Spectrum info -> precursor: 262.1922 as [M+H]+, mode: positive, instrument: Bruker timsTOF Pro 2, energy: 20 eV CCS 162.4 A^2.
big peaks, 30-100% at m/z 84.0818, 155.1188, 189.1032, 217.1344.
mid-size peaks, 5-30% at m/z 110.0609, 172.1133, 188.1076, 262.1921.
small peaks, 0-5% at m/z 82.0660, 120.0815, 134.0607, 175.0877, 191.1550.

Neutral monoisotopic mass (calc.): 261.1841. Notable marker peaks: 84.0818 = tetrahydropyridinium (piperidine type). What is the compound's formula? C15H23N3O. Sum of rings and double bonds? 6. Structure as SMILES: CCNC(=O)N1CCC(Nc2ccc(C)cc2)CC1.
